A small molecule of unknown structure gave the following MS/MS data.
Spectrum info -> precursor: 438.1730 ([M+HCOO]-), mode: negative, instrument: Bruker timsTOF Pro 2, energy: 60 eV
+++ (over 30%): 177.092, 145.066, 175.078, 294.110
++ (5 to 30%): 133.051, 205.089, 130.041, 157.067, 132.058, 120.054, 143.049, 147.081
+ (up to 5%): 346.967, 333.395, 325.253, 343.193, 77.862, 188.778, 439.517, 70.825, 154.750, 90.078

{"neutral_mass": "393.1752", "formula": "C21H25F2NO4", "smiles": "O=C(NCC1(c2ccc3c(c2)OCO3)CCOCC1)C1CCCC2C1C2(F)F", "name": "N-{[4-(1,3-dioxaindan-5-yl)oxan-4-yl]methyl}-7,7-difluorobicyclo[4.1.0]heptane-2-carboxamide"}
